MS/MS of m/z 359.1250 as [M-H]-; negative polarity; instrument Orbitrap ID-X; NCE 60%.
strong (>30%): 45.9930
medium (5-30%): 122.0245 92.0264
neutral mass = 360.1321
candidate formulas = C18H20N2O6 (+0.4 ppm), C17H26FO3PS (-0.4 ppm), C12H29N2O4PS2 (+4.6 ppm); 48 CHNOPSFCl formulas within 5 ppm
formula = C18H20N2O6
fragments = 122.0245 C6H4NO2-; 92.0264 C6H4O-; 45.9930 NO2-
name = nitrendipine
smiles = CCOC(=O)C1=C(C)NC(C)=C(C(=O)OC)C1c1cccc([N+](=O)[O-])c1
